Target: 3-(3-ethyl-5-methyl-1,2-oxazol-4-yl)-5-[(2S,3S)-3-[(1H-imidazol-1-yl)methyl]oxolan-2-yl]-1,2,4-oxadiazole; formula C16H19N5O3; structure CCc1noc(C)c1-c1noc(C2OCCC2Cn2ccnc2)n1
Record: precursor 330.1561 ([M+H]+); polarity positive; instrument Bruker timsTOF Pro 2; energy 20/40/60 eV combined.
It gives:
- 330.1570=58
- 262.1198=100
- 178.0616=9
- 164.0824=36
- 152.0835=3
- 151.0870=4
- 150.0304=4
- 137.0717=2
- 136.0513=9
- 135.0556=2
- 109.0403=7
- 83.0498=5
